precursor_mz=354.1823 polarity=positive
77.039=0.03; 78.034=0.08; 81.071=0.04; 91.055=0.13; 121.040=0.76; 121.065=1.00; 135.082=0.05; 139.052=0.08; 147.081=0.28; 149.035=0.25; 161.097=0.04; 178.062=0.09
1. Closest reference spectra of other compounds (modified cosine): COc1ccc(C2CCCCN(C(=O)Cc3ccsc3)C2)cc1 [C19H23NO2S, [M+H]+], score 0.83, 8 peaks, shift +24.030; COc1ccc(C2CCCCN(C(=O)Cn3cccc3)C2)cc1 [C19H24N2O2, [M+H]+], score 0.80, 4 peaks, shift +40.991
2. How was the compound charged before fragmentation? [M+H]+
3. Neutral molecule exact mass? 353.1739
4. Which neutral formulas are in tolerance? C20H23N3O3 (+3.1 ppm), C11H28N7O2PS (-3.6 ppm), C16H29ClFNO4 (-5.4 ppm); 46 CHNOPSFCl formulas within 10 ppm
5. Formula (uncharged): C20H23N3O3
6. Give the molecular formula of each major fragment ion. 178.062 C8H8N3O2+, 149.035 C7H5N2O2+, 147.081 C10H11O+, 135.082 C9H11O+, 121.065 C8H9O+, 121.040 C6H5N2O+, 91.055 C7H7+, 78.034 C5H4N+
7. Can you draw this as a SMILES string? COc1ccc(C2CCCCCN2C(=O)c2ccc(C(N)=O)cn2)cc1
8. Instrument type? Bruker timsTOF Pro 2
9. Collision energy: 40 eV
10. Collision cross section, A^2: 178.5
